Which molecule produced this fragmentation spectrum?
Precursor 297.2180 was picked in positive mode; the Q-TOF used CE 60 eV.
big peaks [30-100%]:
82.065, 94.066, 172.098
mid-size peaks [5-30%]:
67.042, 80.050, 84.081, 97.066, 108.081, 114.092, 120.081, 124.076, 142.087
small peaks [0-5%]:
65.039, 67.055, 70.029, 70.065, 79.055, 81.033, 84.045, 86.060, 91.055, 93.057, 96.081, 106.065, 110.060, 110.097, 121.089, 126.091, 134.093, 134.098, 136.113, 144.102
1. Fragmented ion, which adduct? [M+H]+
2. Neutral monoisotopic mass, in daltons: 296.2100
3. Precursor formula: C16H29N2O3+
4. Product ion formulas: 172.098 C8H14NO3+; 114.092 C6H12NO+; 94.066 C6H8N+; 82.065 C5H8N+; 80.050 C5H6N+
5. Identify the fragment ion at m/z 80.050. C5H6N+
6. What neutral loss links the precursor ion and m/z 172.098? C8H15N
7. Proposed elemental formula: C16H28N2O3
8. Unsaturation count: 4
9. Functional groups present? amide, methoxy, tertiary amine, pyrrolidine
10. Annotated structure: COC1CC(CN2CCCC2)N(C(=O)COCC2CC2)C1
